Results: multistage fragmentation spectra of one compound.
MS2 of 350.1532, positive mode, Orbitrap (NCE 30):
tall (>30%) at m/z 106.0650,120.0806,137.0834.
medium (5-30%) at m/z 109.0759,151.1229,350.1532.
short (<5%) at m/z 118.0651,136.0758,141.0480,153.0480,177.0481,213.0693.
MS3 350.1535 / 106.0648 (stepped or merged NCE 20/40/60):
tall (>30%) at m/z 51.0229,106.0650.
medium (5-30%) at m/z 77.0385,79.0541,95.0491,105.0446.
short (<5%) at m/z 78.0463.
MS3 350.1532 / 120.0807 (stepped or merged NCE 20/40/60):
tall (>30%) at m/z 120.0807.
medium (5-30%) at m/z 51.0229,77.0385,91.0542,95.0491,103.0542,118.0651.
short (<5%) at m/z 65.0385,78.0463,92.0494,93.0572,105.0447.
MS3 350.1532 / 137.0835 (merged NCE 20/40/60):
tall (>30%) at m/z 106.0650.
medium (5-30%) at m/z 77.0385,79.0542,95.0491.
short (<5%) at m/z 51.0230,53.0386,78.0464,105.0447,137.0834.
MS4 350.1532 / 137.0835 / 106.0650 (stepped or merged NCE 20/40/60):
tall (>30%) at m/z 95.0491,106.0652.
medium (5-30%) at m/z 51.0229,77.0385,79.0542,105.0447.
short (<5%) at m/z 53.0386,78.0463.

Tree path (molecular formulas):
C17H24N3O3S+, minus C10H16N2O3S gives C7H8N+
C17H24N3O3S+, minus C9H14N2O3S gives C8H10N+
C17H24N3O3S+, minus C9H13N2O2S gives C8H11NO+, minus CH3O gives C7H8N+
Determine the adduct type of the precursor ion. [M+H]+. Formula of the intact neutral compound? C17H23N3O3S. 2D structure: Cn1cc(S(=O)(=O)N(CCO)c2ccccc2)c(C2CCCC2)n1.
